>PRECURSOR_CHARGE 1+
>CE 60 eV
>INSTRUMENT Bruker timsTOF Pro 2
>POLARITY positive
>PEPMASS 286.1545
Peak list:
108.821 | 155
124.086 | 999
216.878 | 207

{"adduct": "[M+H]+", "neutral_mass": "285.1477", "candidate_formulas": "C16H19N3O2 (-1.8 ppm), C8H21ClFN7O (-2.8 ppm), C14H24NO3P (-7.6 ppm), C10H21F2N3O4 (-9.8 ppm); 21 CHNOPSFCl formulas within 10 ppm", "formula": "C16H19N3O2", "precursor_ion": "C16H20N3O2+", "fragments": "124.086 C6H10N3+", "name": "N-(5,6-dimethylpyridazin-3-yl)-2-(3-methoxy-4-methylphenyl)acetamide", "smiles": "COc1cc(CC(=O)Nc2cc(C)c(C)nn2)ccc1C"}
